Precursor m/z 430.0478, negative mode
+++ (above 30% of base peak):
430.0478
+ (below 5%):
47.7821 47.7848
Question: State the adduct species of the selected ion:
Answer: [M-H]-
Question: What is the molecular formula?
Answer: C17H10F9NO2
Question: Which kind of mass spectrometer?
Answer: Orbitrap ID-X
Question: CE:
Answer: 20% (normalized)
